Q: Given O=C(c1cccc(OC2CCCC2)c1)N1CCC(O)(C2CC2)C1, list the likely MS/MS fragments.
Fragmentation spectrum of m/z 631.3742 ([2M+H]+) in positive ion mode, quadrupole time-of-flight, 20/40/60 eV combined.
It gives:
strong (>30%): 189.091 298.180 316.191
medium (5-30%): 121.029
weak (<5%): 230.117
